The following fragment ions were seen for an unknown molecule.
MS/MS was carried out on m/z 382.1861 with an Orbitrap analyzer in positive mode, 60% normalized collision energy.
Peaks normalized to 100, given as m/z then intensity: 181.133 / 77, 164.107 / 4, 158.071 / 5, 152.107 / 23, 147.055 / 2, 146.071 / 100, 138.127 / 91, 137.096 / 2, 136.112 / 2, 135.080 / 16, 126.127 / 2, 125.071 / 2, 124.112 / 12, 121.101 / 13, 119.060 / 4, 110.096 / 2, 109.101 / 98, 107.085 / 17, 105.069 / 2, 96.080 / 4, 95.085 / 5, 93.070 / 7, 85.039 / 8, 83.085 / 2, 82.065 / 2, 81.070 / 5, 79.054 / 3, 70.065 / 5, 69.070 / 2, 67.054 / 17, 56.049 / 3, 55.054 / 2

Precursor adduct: [M+H]+
Provide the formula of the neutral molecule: C20H23N5O3
Report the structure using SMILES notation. CC1CC(C)CC2(C1)NC(=O)N(CC(=O)Nc1ccc3nccnc3c1)C2=O
